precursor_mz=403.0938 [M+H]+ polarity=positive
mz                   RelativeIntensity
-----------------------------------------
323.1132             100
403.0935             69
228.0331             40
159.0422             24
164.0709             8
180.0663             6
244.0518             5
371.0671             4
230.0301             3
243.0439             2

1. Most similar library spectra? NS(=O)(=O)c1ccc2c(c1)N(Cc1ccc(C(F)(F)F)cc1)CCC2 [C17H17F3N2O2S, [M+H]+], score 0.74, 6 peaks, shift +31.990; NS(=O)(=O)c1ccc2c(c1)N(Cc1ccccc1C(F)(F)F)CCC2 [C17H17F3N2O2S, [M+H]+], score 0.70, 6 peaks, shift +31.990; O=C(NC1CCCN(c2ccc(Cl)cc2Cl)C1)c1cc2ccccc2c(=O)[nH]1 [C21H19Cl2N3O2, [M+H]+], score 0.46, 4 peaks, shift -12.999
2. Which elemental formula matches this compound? C17H17F3N2O4S
3. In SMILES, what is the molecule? COC(=O)c1cc(S(N)(=O)=O)ccc1N(C)Cc1ccccc1C(F)(F)F
4. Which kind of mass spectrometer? Bruker timsTOF Pro 2
5. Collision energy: 20 eV
6. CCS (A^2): 184.5
